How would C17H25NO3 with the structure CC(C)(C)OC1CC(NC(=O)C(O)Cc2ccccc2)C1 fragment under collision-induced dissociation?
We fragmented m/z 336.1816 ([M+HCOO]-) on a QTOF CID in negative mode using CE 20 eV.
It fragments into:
198.113   26 "C10H16NO3-"
272.166   48 "C17H22NO2-"
290.176   100 "C17H24NO3-"
CCS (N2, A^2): 186.5
